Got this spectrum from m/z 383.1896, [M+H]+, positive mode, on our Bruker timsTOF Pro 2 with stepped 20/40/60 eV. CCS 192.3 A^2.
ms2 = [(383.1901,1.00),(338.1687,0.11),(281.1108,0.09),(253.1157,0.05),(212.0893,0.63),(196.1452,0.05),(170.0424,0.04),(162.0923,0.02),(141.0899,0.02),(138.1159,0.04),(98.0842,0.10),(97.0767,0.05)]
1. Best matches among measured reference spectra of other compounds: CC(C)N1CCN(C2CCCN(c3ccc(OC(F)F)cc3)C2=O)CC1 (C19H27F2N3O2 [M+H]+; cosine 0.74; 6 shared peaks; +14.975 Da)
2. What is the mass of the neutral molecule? 382.1816
3. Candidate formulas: C18H24F2N4O3 (+1.8 ppm), C12H25F2N8O2P (+4.5 ppm), C21H23FN4O2 (+4.8 ppm); 71 CHNOPSFCl formulas within 10 ppm
4. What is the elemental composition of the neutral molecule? C18H24F2N4O3
5. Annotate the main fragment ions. 338.1687 C17H22F2N3O2+, 212.0893 C11H12F2NO+, 98.0842 C5H10N2+
6. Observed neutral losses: CH3NO (formamide (or NH3 + CO)) to 338.1687
7. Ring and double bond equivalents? 8
8. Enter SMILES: NC(=O)CN1CCN(C2CCCN(c3ccc(OC(F)F)cc3)C2=O)CC1
